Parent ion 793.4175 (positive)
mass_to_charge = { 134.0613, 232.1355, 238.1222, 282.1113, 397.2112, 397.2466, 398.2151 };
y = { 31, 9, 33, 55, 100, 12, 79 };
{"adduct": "[2M+H]+", "formula": "C23H28N2O4", "smiles": "CC1CN(Cc2ccc(C(=O)NC(Cc3ccccc3)C(=O)O)cc2)CC(C)O1", "instrument": "Bruker timsTOF Pro 2", "collision_energy": "60 eV", "ccs": "286.6"}
